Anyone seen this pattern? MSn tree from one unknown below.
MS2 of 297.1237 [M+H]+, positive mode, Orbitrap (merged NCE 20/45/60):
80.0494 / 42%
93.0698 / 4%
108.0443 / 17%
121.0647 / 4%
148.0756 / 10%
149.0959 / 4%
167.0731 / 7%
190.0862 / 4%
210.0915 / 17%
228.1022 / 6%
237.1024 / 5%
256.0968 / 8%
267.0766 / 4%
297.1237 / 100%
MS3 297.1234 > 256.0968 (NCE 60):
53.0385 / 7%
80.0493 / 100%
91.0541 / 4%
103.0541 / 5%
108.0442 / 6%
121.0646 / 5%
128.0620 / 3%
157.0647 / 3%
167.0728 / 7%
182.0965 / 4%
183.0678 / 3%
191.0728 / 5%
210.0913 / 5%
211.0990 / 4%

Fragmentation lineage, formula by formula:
C17H17N2O3+ -(C2H3N)-> C15H14NO3+
FORMULA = C17H16N2O3
SMILES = Cc1noc(C)c1-c1cc(O)cc(C(O)c2cccnc2)c1
NAME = OXFBD04
